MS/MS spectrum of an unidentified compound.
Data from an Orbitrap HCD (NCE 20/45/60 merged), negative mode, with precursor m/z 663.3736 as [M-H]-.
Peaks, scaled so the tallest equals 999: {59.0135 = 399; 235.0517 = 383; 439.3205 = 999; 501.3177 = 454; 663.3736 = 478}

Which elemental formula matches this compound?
C36H56O11
Give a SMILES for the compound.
CC1(C)CCC2(C(=O)OC3OC(CO)C(O)C(O)C3O)CCC3(C)C(=CCC4C5(C)CCC(O)C(C)(C(=O)O)C5CCC43C)C2C1O
So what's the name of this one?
Ilexhainanoside D
Where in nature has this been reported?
Ilex hainanensis
